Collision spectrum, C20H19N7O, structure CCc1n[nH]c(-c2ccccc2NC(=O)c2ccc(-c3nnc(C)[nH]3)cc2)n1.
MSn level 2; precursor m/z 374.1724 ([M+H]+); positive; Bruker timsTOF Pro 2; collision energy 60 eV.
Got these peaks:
s >30%:
158.072
m 5-30%:
117.046, 186.068, 90.035, 131.062, 103.055
w <5%:
130.066, 129.049, 104.052
Collision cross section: 197.8
